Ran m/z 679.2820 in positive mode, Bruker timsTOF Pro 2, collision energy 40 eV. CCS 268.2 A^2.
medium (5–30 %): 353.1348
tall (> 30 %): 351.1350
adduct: [2M+Na]+
neutral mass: 328.1457
formula: C15H24N2O4S
fragments: 351.1350 C15H24N2NaO4S+
